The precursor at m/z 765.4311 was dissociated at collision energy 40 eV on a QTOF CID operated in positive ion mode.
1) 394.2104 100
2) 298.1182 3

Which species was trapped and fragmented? [2M+Na]+
What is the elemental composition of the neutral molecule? C21H29N3O3
What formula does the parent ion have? C42H58N6NaO6+
Best-matching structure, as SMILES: c1(CC2CCCN(C(=O)c3ccoc3C)C2)nc(C2CCCCCC2)no1
